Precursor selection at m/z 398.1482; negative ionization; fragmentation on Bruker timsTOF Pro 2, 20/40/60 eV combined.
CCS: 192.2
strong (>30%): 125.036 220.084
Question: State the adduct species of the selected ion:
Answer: [M+HCOO]-
Question: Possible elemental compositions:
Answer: C18H19N5O3 (+3.4 ppm), C16H29Cl2NO3 (-6.9 ppm), C8H20ClF4N9 (+9.5 ppm); 49 CHNOPSFCl formulas within 10 ppm
Question: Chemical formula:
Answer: C18H19N5O3
Question: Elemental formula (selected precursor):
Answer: C19H20N5O5-
Question: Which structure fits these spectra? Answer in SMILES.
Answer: c1ccc2cc(C(=O)N3Cc4nnc(C)n4CC3C(=O)NC)oc2c1C
Question: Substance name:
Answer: N,3-dimethyl-7-(7-methyl-1-benzofuran-2-carbonyl)-5H,6H,7H,8H-[1,2,4]triazolo[4,3-a]pyrazine-6-carboxamide
